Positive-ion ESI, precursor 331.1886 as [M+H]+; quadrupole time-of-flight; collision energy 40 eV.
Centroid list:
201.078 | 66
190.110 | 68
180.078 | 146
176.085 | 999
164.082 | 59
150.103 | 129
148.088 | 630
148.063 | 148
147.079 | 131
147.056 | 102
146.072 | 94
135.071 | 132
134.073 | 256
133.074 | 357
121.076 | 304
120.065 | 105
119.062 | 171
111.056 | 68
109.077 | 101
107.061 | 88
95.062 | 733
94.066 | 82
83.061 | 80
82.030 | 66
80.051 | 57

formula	C16H22N6O2
smiles	CCc1nc(CNC2CC(=O)N(C3CC3)C2c2ccnn2C)no1
